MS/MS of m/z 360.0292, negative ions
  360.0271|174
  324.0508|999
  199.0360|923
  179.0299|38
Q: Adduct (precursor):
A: [M+Cl]-
Q: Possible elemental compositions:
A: C9H9FN9O2P (-0.9 ppm), C15H11ClF3N3 (+1.4 ppm), C11H12F4N3O2P (-1.6 ppm), C9H13ClFN5O5 (+2.7 ppm); 38 CHNOPSFCl formulas within 5 ppm
Q: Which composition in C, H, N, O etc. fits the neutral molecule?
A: C15H11ClF3N3
Q: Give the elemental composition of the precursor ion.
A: C15H11Cl2F3N3-
Q: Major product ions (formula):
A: 324.0508 C15H10ClF3N3-
Q: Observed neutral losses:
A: ClH (hydrogen chloride) to 324.0508
Q: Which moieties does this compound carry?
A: benzene ring, imidazole, trifluoromethyl, aryl chloride
Q: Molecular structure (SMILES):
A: Nc1nc2cc(C(F)(F)F)ccc2n1Cc1ccc(Cl)cc1
Q: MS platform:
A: Orbitrap ID-X
Q: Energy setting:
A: merged NCE 15/20/60
